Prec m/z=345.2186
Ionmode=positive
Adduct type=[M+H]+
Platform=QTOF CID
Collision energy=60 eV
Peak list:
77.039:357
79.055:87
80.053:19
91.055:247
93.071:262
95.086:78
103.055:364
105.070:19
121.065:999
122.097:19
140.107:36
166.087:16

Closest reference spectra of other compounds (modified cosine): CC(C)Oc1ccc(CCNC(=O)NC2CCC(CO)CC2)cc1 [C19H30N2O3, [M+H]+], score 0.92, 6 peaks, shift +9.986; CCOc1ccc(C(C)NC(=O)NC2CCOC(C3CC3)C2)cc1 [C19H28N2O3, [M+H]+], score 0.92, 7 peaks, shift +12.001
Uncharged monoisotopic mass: 344.2100
State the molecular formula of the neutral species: C20H28N2O3
Fragmentation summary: 121.065 C8H9O+, 103.055 C8H7+, 77.039 C6H5+
Which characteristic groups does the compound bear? urea; benzene ring; pyrrolidine
Assigned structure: CC(C)Oc1ccc(C(C)NC(=O)N2CC3C4CCC(O4)C3C2)cc1
Title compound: N-{1-[4-(propan-2-yloxy)phenyl]ethyl}-10-oxa-4-azatricyclo[5.2.1.0,2,6]decane-4-carboxamide
